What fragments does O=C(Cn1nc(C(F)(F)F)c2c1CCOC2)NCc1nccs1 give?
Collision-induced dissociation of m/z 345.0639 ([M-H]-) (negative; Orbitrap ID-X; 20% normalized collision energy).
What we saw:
345.0632 100 C13H12F3N4O2S-
191.0430 59
138.9965 33 C5H3N2OS-
175.0482 15 C7H6F3N2-
315.0528 12 C12H10F3N4OS-
246.0488 10
83.9908 8
173.0324 8 C7H4F3N2-
